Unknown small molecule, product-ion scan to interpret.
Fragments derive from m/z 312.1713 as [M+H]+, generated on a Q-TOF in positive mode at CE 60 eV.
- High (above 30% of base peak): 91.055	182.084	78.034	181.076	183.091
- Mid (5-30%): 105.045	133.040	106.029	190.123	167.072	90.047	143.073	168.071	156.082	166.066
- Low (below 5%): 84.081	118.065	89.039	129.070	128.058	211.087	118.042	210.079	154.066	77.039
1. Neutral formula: C18H21N3O2
2. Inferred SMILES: O=C(Nc1cccnc1)C(c1ccccc1)N1CCC(O)CC1
